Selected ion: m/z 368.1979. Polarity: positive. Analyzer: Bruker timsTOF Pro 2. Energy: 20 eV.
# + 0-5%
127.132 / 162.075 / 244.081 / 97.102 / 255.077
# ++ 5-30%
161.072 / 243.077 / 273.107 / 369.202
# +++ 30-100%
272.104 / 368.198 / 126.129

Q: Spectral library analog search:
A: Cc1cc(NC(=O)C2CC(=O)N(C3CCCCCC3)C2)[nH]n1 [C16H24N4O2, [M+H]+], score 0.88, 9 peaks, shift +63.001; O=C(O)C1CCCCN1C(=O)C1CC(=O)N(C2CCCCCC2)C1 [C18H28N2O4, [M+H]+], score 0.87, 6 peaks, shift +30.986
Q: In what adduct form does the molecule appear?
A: [M+H]+
Q: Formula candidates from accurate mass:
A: C18H32ClF2NS (-1.6 ppm), C21H25N3O3 (+2.8 ppm), C16H23F2N7O (-7.1 ppm), C26H25NO (-8.1 ppm), C11H29N9OS2 (-8.2 ppm); 46 CHNOPSFCl formulas within 10 ppm
Q: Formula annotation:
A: C21H25N3O3
Q: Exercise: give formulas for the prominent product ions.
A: 272.104 C14H14N3O3+, 243.077 C13H11N2O3+, 161.072 C9H9N2O+, 126.129 C8H16N+
Q: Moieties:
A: amide, lactam, benzene ring
Q: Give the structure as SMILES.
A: CC1CCC(N2CC(C(=O)Nc3ccc(-c4cnco4)cc3)CC2=O)CC1
